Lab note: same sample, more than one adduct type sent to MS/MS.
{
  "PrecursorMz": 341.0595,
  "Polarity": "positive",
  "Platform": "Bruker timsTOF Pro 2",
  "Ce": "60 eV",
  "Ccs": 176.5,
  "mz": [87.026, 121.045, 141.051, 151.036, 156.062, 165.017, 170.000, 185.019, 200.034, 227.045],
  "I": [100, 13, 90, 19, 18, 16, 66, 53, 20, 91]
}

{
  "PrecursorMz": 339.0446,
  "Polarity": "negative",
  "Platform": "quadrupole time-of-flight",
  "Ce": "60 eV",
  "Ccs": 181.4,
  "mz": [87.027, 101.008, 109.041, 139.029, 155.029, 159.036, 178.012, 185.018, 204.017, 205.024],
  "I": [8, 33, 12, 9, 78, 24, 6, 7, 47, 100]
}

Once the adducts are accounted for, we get 340.0522 from 341.0595 as [M+H]+; 340.0519 from 339.0446 as [M-H]-.
Formula:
C15H14F2N2OS2
Exercise: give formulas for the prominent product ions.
from the [M+H]+ precursor, 227.045 C10H9F2N2S+, 87.026 C4H7S+
Write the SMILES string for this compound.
Cc1cc(-c2csc(NC(=O)C3CCSC3)n2)c(F)cc1F
